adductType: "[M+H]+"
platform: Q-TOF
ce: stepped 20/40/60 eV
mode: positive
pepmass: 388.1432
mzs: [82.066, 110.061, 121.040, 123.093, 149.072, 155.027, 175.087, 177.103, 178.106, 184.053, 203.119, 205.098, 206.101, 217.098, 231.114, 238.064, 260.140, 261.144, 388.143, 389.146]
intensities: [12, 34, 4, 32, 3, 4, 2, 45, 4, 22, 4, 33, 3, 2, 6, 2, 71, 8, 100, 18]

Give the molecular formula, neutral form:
C20H22ClN3O3
Top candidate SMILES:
CCN(C(=O)C1CC(=O)N(CCOc2ccccc2Cl)C1)c1cccnc1
Any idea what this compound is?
1-[2-(2-chlorophenoxy)ethyl]-N-ethyl-5-oxo-N-(pyridin-3-yl)pyrrolidine-3-carboxamide
